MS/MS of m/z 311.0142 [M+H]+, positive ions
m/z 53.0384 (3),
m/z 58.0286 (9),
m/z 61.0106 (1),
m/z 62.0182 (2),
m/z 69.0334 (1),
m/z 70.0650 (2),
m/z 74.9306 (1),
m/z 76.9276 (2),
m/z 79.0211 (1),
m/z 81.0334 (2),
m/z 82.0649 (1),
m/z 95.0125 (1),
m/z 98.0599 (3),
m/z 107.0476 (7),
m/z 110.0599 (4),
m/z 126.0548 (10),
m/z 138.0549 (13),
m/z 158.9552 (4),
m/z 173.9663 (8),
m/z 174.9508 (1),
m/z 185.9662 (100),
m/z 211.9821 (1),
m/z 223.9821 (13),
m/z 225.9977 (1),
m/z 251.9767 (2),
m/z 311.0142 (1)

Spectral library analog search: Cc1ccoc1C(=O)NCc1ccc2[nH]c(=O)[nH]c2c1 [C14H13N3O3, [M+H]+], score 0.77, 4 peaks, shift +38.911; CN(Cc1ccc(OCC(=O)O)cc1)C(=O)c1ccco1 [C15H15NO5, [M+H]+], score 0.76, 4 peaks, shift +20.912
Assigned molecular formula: C11H11BrN4O2
Which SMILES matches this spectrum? c1nc(N2CC3C(=O)N(C)C(=O)C3C2)ncc1Br
Instrument: Orbitrap ID-X
Which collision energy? 60% (normalized)
